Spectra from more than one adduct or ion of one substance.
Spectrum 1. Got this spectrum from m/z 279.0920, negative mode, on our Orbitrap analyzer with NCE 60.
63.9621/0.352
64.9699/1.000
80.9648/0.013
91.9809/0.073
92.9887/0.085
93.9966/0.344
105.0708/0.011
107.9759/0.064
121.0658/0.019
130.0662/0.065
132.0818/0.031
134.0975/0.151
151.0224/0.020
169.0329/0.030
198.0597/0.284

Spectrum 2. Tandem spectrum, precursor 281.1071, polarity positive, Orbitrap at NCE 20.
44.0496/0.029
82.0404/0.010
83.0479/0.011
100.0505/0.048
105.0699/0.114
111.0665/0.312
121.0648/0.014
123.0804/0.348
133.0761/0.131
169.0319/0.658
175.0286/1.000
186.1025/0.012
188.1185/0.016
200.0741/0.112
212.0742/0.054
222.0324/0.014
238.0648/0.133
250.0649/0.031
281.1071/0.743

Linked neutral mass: 280.0993 from 279.0920 as [M-H]-, 280.0998 from 281.1071 as [M+H]+
- So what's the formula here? C12H16N4O2S
- What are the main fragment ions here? from the [M-H]- precursor, 198.0597 C9H12NO2S-, 93.9966 CH4NO2S-, 92.9887 CH3NO2S-, 64.9699 HO2S-, 63.9621 O2S-
- Suggested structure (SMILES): c1(CN(C)S(=O)(=O)c2ccc(C)cc2C)ncn[nH]1
